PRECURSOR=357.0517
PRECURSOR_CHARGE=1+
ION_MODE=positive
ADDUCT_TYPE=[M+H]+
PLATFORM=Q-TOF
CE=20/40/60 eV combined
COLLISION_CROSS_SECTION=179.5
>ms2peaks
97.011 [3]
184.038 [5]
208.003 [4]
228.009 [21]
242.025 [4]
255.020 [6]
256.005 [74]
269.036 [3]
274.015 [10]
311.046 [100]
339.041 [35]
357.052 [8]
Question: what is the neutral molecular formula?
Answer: C15H11F3N2O3S
Question: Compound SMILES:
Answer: O=C(NC1(C(=O)O)CC1)c1csc(-c2cccc(C(F)(F)F)c2)n1
